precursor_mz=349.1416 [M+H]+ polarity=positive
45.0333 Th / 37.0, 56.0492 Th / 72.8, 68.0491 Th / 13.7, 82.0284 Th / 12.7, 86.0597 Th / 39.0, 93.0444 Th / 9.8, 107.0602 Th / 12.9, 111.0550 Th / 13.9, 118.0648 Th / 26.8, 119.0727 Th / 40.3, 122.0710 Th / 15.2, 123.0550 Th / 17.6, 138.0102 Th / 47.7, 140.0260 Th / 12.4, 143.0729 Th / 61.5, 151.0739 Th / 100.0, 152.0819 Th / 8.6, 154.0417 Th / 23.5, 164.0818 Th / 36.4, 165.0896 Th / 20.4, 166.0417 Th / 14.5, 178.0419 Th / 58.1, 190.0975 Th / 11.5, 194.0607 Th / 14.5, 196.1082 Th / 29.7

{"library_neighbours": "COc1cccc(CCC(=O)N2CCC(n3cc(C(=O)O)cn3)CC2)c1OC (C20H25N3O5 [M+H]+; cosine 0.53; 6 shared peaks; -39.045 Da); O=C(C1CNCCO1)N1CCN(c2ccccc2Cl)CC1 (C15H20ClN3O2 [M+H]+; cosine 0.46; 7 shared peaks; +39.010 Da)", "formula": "C17H21ClN4O2", "fragments": "178.0419 C10H9ClN+, 143.0729 C10H9N+, 138.0102 C7H5ClN+, 119.0727 C8H9N+, 56.0492 C3H6N+", "smiles": "C(OC)c1nc(OC)cc(N2CCN(c3cccc(Cl)c3)CC2)n1", "instrument": "Orbitrap ID-X", "collision_energy": "NCE 60%"}
